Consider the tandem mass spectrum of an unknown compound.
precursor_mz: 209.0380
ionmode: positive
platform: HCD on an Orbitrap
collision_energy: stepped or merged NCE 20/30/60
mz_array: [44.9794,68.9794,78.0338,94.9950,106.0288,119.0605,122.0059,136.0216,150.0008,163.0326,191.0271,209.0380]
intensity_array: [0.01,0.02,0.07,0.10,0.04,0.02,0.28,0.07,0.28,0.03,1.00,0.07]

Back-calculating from [M+H]+, 209.0380 - 1.0073 yields a neutral mass of 208.0307 Da.
Accurate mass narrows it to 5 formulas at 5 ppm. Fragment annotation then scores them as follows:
C9H8N2O2S +0.4 ppm, 100%
C8H10ClFO3 +2.3 ppm, 52%
C7H10FO4P +3.1 ppm, 52%
C8H10ClFO3 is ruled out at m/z 78.0338, a fragment that C9H8N2O2S explains as C5H4N+.
Formula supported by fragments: C9H8N2O2S, +0.4 ppm, RDBE 7.
Assigned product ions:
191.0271 C9H7N2OS+, loss of water (H2O)
163.0326 C8H7N2S+, loss of formic acid (or H2O + CO) (CH2O2)
78.0338 C5H4N+, loss of C4H5NO2S
Fragment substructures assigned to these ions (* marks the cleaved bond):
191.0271 *C(=O)c1c[nH]cc1-c1csc(C)n1
163.0326 *c1c[nH]cc1-c1csc(C)n1
Identified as 4-(2-methyl-1,3-thiazol-4-yl)-1H-pyrrole-3-carboxylic acid (C9H8N2O2S); SMILES: Cc1nc(-c2c[nH]cc2C(=O)O)cs1
